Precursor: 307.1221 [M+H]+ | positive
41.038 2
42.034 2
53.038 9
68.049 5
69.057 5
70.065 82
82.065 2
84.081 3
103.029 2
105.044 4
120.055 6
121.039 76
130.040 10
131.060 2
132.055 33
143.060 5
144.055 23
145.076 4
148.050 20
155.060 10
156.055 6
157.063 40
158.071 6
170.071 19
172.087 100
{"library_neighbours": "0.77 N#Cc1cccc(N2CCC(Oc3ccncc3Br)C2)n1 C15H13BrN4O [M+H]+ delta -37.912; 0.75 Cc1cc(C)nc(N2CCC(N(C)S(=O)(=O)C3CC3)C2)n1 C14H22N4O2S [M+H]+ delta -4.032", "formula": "C14H18N4O2S", "fragments": "172.087 C10H10N3+, 170.071 C10H8N3+, 157.063 C9H7N3+, 155.060 C10H7N2+, 144.055 C8H6N3+, 132.055 C7H6N3+, 130.040 C7H4N3+, 70.065 C4H8N+", "groups": "nitrile; sulfonamide; pyridine; pyrrolidine", "smiles": "C1CC1S(=O)(=O)N(C)C1CCN(c2ccc(C#N)cn2)C1", "instrument": "Orbitrap ID-X", "collision_energy": "60% (normalized)"}
